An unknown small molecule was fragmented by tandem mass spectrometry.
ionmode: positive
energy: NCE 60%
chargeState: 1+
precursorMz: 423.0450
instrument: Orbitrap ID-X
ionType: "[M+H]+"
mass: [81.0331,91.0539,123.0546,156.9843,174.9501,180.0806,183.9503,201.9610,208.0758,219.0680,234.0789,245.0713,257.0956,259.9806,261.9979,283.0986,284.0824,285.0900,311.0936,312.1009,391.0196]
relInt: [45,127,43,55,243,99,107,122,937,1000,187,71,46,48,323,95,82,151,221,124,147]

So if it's [M+H]+, the molecule itself is 423.0450 - 1.0073 = 422.0377 Da.
Elemental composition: C20H15BrN4O2, -0.3 ppm, RDBE 15.
Reading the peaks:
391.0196 C19H12BrN4O+, loss of methanol (CH4O)
312.1009 C19H12N4O+, loss of CH4BrO
311.0936 C19H11N4O+, loss of CH5BrO
283.0986 C18H11N4+, loss of C2H5BrO2
91.0539 C7H7+, loss of C13H9BrN4O2
The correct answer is METHYL 2-({6-BROMO-2-PHENYLIMIDAZO[1,2-A]PYRAZIN-3-YL}AMINO)BENZOATE, C20H15BrN4O2, SMILES COC(=O)c1ccccc1Nc1c(-c2ccccc2)nc2cnc(Br)cn12.
